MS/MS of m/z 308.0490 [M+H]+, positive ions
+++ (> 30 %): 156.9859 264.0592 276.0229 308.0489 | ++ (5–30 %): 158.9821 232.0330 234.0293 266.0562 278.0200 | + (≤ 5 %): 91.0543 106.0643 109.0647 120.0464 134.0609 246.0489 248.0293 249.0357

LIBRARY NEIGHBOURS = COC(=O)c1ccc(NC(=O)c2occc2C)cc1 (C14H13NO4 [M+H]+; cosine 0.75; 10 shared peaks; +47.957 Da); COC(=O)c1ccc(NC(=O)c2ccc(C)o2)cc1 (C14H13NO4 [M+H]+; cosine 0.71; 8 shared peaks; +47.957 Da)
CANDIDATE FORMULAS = C16H9N3O2S (+0.6 ppm), C7H13Cl2F2N5O2 (+0.9 ppm), C8H10F5N3O2S (+1.1 ppm), C15H11ClFNO3 (+1.9 ppm), C9H9F3N5O2P (-9.4 ppm); 71 CHNOPSFCl formulas within 10 ppm
FORMULA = C15H11ClFNO3
FRAGMENTS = 276.0229 C14H8ClFNO2+, 264.0592 C14H12ClFNO+, 232.0330 C13H8ClFN+, 156.9859 C7H3ClFO+, 109.0647 C7H9O+
SMILES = COC(=O)c1ccc(NC(=O)c2cc(Cl)ccc2F)cc1
INSTRUMENT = Bruker timsTOF Pro 2
COLLISION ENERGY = 20 eV
CCS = 169.8
